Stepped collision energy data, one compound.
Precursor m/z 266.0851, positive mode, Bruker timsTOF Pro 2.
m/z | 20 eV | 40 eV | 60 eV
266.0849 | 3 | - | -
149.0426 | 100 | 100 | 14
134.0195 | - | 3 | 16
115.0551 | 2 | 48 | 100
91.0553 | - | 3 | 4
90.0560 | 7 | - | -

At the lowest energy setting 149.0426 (C9H9S+) is the base peak; at the highest, 115.0551 (C9H7+) is.
Question: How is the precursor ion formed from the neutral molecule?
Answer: [M+H]+
Question: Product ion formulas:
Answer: 149.0426 C9H9S+, 134.0195 C8H6S+, 115.0551 C9H7+
Question: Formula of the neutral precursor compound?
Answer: C13H15NO3S
Question: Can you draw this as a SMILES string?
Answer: CC(NC(=O)C1SCCc2ccccc21)C(=O)O
Question: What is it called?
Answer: (2R)-2-[(3,4-dihydro-1H-2-benzothiopyran-1-yl)formamido]propanoic acid
